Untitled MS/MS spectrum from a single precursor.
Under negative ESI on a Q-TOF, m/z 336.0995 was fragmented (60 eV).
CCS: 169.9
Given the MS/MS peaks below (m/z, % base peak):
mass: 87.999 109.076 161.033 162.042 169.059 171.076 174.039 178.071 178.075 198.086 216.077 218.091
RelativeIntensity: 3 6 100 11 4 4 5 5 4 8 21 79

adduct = [M-H]-
formula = C13H18F3N3O2S
groups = sulfonamide; piperidine; imidazole; trifluoromethyl
smiles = C=CCCS(=O)(=O)N1CCC(c2ncc(C(F)(F)F)[nH]2)CC1
